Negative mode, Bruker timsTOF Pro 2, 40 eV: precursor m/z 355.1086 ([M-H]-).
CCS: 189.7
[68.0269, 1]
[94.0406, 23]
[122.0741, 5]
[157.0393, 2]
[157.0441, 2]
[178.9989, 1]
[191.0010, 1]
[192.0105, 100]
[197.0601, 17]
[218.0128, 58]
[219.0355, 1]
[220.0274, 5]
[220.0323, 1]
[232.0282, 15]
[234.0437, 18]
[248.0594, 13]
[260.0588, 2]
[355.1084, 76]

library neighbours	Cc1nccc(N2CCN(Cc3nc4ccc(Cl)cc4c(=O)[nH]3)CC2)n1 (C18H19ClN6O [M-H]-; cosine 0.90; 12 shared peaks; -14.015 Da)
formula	C17H17ClN6O
smiles	O=c1[nH]c(CN2CCN(c3ncccn3)CC2)nc2cc(Cl)ccc12
